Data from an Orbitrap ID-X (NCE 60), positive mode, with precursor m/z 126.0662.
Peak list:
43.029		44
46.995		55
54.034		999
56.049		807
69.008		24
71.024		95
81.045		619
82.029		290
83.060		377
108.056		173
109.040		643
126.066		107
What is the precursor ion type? [M+H]+
Candidate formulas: C5H7N3O (+0.1 ppm)
Give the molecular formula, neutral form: C5H7N3O
Structural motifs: pyrimidine
Annotated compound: 5-Methylcytosine
Output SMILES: c1(=O)ncc(C)c(N)[nH]1
